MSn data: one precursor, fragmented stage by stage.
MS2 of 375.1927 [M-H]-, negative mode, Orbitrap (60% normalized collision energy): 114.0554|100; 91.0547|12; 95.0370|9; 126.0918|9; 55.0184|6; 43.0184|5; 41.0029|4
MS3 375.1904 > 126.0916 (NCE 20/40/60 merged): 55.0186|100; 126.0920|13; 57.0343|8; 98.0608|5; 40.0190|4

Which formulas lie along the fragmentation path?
C20H27N2O5- -(C13H15NO4)-> C7H12NO-
Question: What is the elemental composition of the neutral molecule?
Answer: C20H28N2O5
Question: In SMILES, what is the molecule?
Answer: CCOC(=O)C(CCc1ccccc1)NC(C)C(=O)N1CCCC1C(=O)O
Question: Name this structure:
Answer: enalapril
